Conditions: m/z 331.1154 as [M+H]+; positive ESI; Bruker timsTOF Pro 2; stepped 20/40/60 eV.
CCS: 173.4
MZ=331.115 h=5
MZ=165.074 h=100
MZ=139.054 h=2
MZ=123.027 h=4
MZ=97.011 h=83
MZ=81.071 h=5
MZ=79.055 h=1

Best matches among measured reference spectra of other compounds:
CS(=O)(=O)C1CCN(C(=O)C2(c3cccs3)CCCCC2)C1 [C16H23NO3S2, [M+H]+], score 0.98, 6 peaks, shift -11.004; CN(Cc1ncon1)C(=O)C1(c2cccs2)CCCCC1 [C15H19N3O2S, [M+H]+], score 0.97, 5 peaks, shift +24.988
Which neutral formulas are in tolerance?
C10H19FN2O9 (+2.0 ppm), C14H22N2O3S2 (+2.8 ppm), C12H19N4O5P (-3.6 ppm), C15H23O4PS (+8.0 ppm), C14H25ClF2S2 (+8.2 ppm); 69 CHNOPSFCl formulas within 10 ppm
Formula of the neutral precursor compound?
C14H22N2O3S2
Deduce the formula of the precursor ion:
C14H23N2O3S2+
Top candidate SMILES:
CS(=O)(=O)NCCNC(=O)C1(c2cccs2)CCCCC1
